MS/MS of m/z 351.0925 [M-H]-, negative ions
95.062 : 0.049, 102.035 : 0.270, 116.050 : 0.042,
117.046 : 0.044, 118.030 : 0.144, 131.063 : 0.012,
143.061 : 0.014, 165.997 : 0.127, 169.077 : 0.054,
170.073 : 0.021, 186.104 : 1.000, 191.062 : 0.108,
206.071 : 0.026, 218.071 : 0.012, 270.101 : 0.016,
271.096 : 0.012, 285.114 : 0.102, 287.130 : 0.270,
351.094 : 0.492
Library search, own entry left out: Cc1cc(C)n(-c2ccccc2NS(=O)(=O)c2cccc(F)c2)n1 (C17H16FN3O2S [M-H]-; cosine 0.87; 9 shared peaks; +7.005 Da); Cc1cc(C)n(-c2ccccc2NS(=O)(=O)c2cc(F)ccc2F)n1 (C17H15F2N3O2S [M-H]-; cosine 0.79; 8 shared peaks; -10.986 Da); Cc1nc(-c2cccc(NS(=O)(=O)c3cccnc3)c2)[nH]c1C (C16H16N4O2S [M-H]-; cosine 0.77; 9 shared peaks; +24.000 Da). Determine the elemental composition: C18H16N4O2S. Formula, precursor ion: C18H15N4O2S-. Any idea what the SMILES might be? Cc1cc(C)n(-c2ccccc2NS(=O)(=O)c2cccc(C#N)c2)n1. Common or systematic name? 3-cyano-N-[2-(3,5-dimethyl-1H-pyrazol-1-yl)phenyl]benzene-1-sulfonamide. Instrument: Bruker timsTOF Pro 2. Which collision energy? 40 eV. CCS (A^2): 179.2.
